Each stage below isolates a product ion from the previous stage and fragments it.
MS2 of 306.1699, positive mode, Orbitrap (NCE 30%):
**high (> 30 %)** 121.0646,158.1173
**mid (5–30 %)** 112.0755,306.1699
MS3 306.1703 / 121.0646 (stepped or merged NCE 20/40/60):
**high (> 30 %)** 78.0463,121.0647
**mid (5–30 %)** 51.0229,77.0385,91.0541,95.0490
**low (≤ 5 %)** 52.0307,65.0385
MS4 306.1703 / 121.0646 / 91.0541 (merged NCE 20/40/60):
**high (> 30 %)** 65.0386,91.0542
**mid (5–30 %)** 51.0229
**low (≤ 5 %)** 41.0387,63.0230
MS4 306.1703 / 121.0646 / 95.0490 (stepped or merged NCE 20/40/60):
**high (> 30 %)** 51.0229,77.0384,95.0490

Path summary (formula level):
C17H24NO4+, minus C9H15NO3 gives C8H9O+, minus CH2O gives C7H7+
C17H24NO4+, minus C9H15NO3 gives C8H9O+, minus C2H2 gives C6H7O+
Adduct: [M+H]+
Formula: C17H23NO4
Smiles: CCOC(=O)C1CCN(C(=O)Cc2ccc(OC)cc2)CC1
Name: ethyl 1-[(4-methoxyphenyl)acetyl]-4-piperidinecarboxylate
